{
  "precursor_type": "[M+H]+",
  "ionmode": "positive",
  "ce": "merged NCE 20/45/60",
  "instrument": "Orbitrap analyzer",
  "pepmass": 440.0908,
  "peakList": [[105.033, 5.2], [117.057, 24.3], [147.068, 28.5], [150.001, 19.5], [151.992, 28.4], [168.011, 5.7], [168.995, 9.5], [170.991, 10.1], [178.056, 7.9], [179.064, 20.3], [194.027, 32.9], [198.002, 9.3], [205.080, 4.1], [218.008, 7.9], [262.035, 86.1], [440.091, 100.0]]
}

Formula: C19H19F2N3O3S2
Smiles: Cc1nn(CCNC(=O)c2ccccc2S(=O)(=O)C(F)F)c(C)c1-c1ccsc1
